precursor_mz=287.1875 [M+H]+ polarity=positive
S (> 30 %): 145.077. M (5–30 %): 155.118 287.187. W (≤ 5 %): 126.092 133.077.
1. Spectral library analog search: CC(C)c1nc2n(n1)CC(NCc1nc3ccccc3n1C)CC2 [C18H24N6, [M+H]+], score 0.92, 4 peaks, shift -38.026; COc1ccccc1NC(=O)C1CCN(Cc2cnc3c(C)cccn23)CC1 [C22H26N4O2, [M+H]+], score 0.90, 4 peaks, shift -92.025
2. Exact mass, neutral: 286.1794
3. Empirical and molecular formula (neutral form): C16H22N4O
4. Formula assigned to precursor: C16H23N4O+
5. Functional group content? amide; tertiary amine; pyridine; piperidine; imidazole
6. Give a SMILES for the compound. Cc1cccn2c(CN3CCCC(CC(N)=O)C3)cnc12
7. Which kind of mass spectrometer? Bruker timsTOF Pro 2
8. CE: 20 eV
9. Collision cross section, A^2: 163.4
